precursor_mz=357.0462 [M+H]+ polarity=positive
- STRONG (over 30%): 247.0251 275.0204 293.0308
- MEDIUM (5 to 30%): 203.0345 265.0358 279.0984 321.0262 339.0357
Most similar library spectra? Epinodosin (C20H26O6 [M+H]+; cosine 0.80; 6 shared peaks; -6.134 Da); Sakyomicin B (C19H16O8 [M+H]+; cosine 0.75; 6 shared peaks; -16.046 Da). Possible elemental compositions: C26H9Cl (-1.0 ppm), C14H12O11 (+2.7 ppm), C15H11ClF6O (-3.8 ppm); 81 CHNOPSFCl formulas within 5 ppm. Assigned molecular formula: C14H12O11. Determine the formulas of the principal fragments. 339.0357 C14H11O10+; 321.0262 C14H9O9+; 293.0308 C13H9O8+; 275.0204 C13H7O7+; 265.0358 C12H9O7+; 247.0251 C12H7O6+; 203.0345 C11H7O4+. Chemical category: Benzenoids / Benzene and substituted derivatives. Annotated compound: (2R)-2-[(3S)-3-carboxy-5,6,7-trihydroxy-1-oxo-3,4-dihydro-1H-2-benzopyran-4-yl]butanedioic acid. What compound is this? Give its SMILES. O=C(O)CC(C(=O)O)C1c2c(cc(O)c(O)c2O)C(=O)OC1C(=O)O. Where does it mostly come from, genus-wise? Phyllanthus. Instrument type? Orbitrap ID-X. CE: NCE 20.
